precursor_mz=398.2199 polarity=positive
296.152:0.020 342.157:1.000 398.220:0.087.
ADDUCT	[M+H]+
FORMULA	C21H27N5O3
FRAGMENTS	342.157 C17H20N5O3+
SMILES	CC(C)CC(Nc1nc2c(cnn2-c2ccccc2)c(=O)[nH]1)C(=O)OC(C)(C)C
INSTRUMENT	Bruker timsTOF Pro 2
COLLISION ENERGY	20 eV
CCS	204.4
